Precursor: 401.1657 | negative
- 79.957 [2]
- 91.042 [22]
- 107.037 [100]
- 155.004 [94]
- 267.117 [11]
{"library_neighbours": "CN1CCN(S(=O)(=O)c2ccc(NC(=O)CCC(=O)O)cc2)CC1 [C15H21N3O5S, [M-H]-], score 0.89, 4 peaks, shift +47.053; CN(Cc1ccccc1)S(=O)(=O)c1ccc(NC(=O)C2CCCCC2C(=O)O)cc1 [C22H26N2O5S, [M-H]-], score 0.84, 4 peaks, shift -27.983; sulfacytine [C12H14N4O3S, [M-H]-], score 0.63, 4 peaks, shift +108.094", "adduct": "[M-H]-", "neutral_mass": "402.1726", "formula": "C20H26N4O3S", "fragments": "267.117 C13H19N2O2S-; 91.042 C6H5N-", "smiles": "CC1CC(C)CN(S(=O)(=O)c2ccc(NC(=O)NCc3cccnc3)cc2)C1", "instrument": "Orbitrap ID-X", "collision_energy": "NCE 60"}
